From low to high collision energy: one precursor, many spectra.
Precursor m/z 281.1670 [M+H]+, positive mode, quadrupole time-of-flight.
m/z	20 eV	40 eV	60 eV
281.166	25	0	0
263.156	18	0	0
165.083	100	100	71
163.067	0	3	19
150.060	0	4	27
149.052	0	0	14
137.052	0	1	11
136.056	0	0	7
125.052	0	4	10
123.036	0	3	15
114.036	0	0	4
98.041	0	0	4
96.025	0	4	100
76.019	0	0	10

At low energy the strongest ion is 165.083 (C9H10FN2+), but at high energy 96.025 (C5H3FN+) outgrows it.
FRAGMENTS	263.156 C15H20FN2O+, 165.083 C9H10FN2+, 163.067 C9H8FN2+, 150.060 C8H7FN2+, 149.052 C8H6FN2+, 137.052 C7H6FN2+, 123.036 C6H4FN2+, 96.025 C5H3FN+
FORMULA	C15H21FN2O2
SMILES	CC1(O)CCOCC1C1CCCN1c1ccc(F)cn1
